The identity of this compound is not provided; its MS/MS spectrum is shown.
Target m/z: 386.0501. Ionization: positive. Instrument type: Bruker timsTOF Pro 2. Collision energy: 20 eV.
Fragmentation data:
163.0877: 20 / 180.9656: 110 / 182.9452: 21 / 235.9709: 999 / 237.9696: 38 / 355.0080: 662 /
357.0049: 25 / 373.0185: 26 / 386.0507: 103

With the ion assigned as [M+H]+, the free molecule has mass 386.0501 - 1.0073 = 385.0428.
Elemental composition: C18H16BrN3O2, +0.6 ppm, RDBE 12.
Explaining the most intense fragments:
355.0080 C17H12BrN2O2+, loss of methylamine (CH5N)
235.9709 C10H7BrNO+, loss of C8H10N2O
Pretty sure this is CNC(=O)c1cccc(NCc2ncc(-c3cccc(Br)c3)o2)c1 - formula checks out as C18H16BrN3O2.
